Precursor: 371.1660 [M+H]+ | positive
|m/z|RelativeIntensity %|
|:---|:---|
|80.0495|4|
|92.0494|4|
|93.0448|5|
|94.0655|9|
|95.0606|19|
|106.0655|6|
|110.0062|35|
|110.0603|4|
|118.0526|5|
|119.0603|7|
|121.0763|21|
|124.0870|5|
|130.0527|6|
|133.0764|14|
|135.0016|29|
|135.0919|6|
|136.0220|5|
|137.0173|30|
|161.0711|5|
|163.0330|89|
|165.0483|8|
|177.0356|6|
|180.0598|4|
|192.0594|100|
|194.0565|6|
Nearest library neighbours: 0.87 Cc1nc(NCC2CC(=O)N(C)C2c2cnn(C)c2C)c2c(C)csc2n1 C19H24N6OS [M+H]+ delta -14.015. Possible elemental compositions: C18H22N6OS (+3.1 ppm), C17H32ClFOS2 (+5.4 ppm), C22H24ClFN2 (-6.7 ppm), C15H18N10O2 (-7.3 ppm); 83 CHNOPSFCl formulas within 10 ppm. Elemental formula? C18H22N6OS. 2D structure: n1(C)cc(C2C(CNc3nc(CC)nc4sccc34)CC(=O)N2C)cn1. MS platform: Bruker timsTOF Pro 2. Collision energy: 60 eV. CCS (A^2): 191.7.
